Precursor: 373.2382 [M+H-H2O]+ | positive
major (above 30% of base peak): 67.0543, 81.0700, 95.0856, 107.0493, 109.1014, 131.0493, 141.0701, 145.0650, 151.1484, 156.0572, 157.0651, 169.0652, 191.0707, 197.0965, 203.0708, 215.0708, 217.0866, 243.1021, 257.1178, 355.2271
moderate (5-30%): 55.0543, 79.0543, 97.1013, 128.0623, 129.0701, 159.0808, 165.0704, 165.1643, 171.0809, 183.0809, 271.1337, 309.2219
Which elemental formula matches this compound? C23H34O5
Calculated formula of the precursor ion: C23H33O4+
Classification: Benzenoids > Benzene and substituted derivatives > Phenoxyacetic acid derivatives
Annotation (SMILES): CCCCCC(O)CCC1C(O)CC2Cc3c(cccc3OCC(=O)O)CC21
Exam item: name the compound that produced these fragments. Treprostinil
Instrument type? Orbitrap ID-X
Collision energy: NCE 15/20/60 merged
